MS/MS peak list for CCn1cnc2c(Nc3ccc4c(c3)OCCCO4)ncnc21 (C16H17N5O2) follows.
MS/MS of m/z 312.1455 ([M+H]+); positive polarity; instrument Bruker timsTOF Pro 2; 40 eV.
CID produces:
121.065, 0.15 [C8H9O+]
214.109, 0.14
226.073, 0.20 [C11H8N5O+]
226.109, 0.15 [C12H12N5+]
228.089, 0.14 [C11H10N5O+]
243.075, 0.13 [C11H9N5O2+]
254.104, 0.32 [C13H12N5O+]
256.083, 0.19 [C12H10N5O2+]
270.099, 0.33 [C13H12N5O2+]
271.106, 0.19 [C13H13N5O2+]
284.115, 0.91 [C14H14N5O2+]
312.146, 1.00 [C16H18N5O2+]
Collision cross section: 177.1
